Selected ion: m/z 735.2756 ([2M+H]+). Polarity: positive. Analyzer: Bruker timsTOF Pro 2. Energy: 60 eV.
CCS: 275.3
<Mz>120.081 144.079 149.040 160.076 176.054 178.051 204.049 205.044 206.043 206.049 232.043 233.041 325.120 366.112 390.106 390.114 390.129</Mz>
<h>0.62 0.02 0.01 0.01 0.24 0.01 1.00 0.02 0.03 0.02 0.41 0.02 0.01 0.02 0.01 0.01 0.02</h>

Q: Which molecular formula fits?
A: C20H21N3O2S
Q: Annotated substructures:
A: amide; primary amine; benzene ring; thiazole
Q: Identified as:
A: N-[4-(aminomethyl)phenyl]-N-methyl-2-(5-methyl-2-oxo-4-phenyl-2,3-dihydro-1,3-thiazol-3-yl)acetamide
Q: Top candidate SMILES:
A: Cc1sc(=O)n(CC(=O)N(C)c2ccc(CN)cc2)c1-c1ccccc1
